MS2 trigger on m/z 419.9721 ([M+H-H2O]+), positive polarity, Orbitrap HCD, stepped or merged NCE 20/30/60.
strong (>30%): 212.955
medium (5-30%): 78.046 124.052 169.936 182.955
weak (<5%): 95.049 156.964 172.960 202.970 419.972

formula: C18H16BrNO3S2
smiles: COc1ccc(Br)c(C(=O)NCC(O)(c2ccsc2)c2cccs2)c1
